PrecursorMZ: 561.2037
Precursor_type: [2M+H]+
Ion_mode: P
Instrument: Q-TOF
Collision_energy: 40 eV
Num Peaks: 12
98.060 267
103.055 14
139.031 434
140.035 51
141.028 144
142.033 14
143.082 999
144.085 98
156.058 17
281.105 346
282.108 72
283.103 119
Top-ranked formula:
C14H17ClN2O2
Can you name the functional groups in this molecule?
amide; lactam; benzene ring; aryl chloride
Identity:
(2R)-N-[(1S)-1-(2-chlorophenyl)ethyl]-6-oxopiperidine-2-carboxamide
Elucidated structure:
CC(NC(=O)C1CCCC(=O)N1)c1ccccc1Cl
